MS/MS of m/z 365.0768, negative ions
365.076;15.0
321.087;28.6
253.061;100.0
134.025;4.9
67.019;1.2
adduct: [M-H]-
neutral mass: 366.0852
formula: C19H14N2O6
neutral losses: CO2 (carbon dioxide) to 321.087
rdbe: 14
groups: carboxylic acid, amide, phenol, benzene ring, furan
smiles: C(=O)(Nc1ccc(O)c(C(=O)O)c1)c1cccc(NC(=O)c2ccco2)c1
instrument: Orbitrap ID-X
collision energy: NCE 30
